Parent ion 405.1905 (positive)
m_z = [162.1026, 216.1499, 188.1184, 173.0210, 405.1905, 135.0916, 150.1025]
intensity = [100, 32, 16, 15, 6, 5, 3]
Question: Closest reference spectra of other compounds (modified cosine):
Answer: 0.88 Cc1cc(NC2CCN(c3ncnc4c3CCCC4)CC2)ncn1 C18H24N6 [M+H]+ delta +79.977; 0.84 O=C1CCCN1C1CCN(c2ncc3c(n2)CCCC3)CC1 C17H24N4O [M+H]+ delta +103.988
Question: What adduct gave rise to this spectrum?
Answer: [M+H]+
Question: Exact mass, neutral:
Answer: 404.1824
Question: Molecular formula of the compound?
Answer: C21H23F3N4O
Question: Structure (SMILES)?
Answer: O=C(NC1CCN(c2cc3c(nn2)CCCC3)CC1)c1cccc(C(F)(F)F)c1
Question: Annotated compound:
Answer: N-[1-(5,6,7,8-tetrahydrocinnolin-3-yl)piperidin-4-yl]-3-(trifluoromethyl)benzamide
Question: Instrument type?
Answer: Orbitrap ID-X
Question: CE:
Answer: NCE 60%
